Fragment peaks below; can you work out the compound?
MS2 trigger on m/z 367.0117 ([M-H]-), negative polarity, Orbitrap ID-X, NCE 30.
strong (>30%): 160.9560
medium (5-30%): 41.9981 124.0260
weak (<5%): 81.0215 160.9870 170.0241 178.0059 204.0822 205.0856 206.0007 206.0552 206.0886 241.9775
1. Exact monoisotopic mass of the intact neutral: 368.0191
2. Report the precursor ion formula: C13H9Cl2N6O3-
3. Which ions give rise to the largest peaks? 206.0552 C7H6N6O2-, 160.9560 C6H3Cl2O-, 124.0260 C3H2N5O-, 41.9981 CNO-
4. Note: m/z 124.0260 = C3H2N5O-
5. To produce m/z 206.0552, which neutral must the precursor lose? C6H3Cl2O
6. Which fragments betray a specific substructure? 41.9981 = cyanate
7. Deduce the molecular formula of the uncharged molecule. C13H10Cl2N6O3
8. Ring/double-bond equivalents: 11
9. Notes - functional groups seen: amide; benzene ring; aryl chloride
10. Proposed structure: o1nc(C(=O)NCc2nn[nH]n2)cc1COc1c(Cl)cccc1Cl
